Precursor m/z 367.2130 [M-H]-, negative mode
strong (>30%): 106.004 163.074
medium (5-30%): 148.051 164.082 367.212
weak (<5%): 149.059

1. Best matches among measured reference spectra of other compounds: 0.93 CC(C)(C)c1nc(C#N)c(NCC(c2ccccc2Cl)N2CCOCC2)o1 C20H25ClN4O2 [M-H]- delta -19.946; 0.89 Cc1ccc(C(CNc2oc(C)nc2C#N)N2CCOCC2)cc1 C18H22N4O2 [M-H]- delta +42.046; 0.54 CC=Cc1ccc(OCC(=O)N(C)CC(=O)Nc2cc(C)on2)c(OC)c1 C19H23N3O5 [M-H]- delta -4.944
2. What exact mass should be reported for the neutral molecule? 368.2212
3. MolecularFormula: C21H28N4O2
4. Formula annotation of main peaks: 164.082 C8H10N3O-; 163.074 C8H9N3O-; 148.051 C7H6N3O-; 106.004 C4N3O-
5. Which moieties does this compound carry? tertiary amine; nitrile; benzene ring; morpholine
6. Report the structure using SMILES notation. N(CC(c1ccc(C)cc1)N1CCOCC1)c1oc(C(C)(C)C)nc1C#N
7. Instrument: Orbitrap ID-X, MSn scans merged into one pseudo-MS2
8. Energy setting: NCE 20/30/40/60 merged
